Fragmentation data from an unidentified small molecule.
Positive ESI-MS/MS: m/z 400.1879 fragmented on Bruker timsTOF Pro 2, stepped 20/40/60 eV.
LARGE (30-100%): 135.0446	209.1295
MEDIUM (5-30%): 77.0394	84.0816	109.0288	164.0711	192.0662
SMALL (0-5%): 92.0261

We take [M+H]+, so the intact neutral weighs 400.1879 - 1.0073 = 399.1806 Da.
Accurate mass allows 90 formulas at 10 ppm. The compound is C21H25N3O5 (+3.0 ppm, 11 rings plus double bonds).
Identify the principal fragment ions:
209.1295 C11H17N2O2+, loss of C10H9NO3
192.0662 C10H10NO3+, loss of C11H16N2O2
164.0711 C9H10NO2+, loss of C12H16N2O3
135.0446 C8H7O2+, loss of C13H19N3O3; methylenedioxybenzyl or methoxybenzoyl
109.0288 C6H5O2+, loss of C15H21N3O3
84.0816 C5H10N+, loss of C16H16N2O5; tetrahydropyridinium (piperidine type)
77.0394 C6H5+, loss of C15H21N3O5; phenyl
Annotated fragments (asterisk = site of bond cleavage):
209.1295 *N1CCC(NC(=O)c2ccoc2C)CC1
192.0662 *C(=O)CNC(=O)c1ccccc1OC
164.0711 *CNC(=O)c1ccccc1OC
135.0446 *C(=O)c1ccccc1OC
The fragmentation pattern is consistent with COc1ccccc1C(=O)NCC(=O)N1CCC(NC(=O)c2ccoc2C)CC1, formula C21H25N3O5.
